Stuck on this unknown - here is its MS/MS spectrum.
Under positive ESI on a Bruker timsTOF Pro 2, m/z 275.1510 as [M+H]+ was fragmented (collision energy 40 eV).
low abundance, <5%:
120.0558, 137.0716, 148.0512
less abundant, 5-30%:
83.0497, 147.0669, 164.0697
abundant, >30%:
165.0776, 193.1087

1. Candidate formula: C14H18N4O2
2. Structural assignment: c12cc(C)n(CC)c(=O)c1c(NC(=O)C1CC1C)n[nH]2
